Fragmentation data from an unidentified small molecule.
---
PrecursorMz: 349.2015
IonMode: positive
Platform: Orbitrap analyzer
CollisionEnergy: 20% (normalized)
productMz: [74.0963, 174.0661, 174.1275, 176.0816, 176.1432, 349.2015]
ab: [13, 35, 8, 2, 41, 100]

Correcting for [M+H]+, the parent compound comes out at 349.2015 - 1.0073 = 348.1942 Da.
Searched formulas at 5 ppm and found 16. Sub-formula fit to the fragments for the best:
C16H24F4N4 +1.5 ppm, 62%
C21H24N4O -2.3 ppm, 100%
C13H26ClFN8 -3.1 ppm, 90%
With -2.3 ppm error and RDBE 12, C21H24N4O fits the fragments better than the alternatives.
Observed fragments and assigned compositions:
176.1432 C12H18N+, loss of C9H7N3O
174.1275 C12H16N+, loss of C9H9N3O
174.0661 C9H8N3O+, loss of C12H17N
Best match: Cc1nc2ccnn2c(C)c1C(=O)N1CCCC(c2ccccc2)CC1 [C21H24N4O]
